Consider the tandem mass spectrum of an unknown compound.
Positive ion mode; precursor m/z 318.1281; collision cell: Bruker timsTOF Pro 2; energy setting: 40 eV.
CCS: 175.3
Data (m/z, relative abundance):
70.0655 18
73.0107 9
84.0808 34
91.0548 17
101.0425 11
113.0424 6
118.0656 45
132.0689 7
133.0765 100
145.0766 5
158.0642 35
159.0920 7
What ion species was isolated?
[M+H]+
Neutral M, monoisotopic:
317.1198
What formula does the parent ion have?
C16H20N3O2S+
Determine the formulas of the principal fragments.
158.0642 C7H12NOS+; 133.0765 C8H9N2+; 84.0808 C5H10N+
m/z 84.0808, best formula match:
C5H10N+
Which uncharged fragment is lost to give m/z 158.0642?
C9H8N2O
Molecular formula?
C16H19N3O2S
How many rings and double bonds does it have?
9
Can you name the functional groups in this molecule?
amide; thioether; benzene ring
Suggested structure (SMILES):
C=CCNC(=O)C(C)SCc1nc(-c2ccc(C)cc2)no1
Name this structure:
2-({[3-(4-methylphenyl)-1,2,4-oxadiazol-5-yl]methyl}sulfanyl)-N-(prop-2-en-1-yl)propanamide
